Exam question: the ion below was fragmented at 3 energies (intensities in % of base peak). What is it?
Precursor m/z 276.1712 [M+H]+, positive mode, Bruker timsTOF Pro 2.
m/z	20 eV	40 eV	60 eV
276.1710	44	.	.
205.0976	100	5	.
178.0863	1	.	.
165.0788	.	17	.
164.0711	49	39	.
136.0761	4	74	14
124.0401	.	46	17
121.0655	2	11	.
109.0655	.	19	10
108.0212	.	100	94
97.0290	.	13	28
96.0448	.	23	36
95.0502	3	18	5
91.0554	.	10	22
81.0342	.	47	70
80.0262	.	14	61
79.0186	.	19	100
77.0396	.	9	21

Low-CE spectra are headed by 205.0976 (C11H13N2O2+); high-CE spectra are headed by 79.0186 (C5H3O+).
Q: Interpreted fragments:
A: 205.0976 C11H13N2O2+, 165.0788 C9H11NO2+, 164.0711 C9H10NO2+, 136.0761 C8H10NO+, 124.0401 C6H6NO2+, 121.0655 C8H9O+, 97.0290 C5H5O2+, 96.0448 C5H6NO+
Q: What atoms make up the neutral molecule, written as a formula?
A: C15H21N3O2
Q: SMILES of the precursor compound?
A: N#CCC(CC)NC(=O)c1ccc(CN2CCCC2)o1
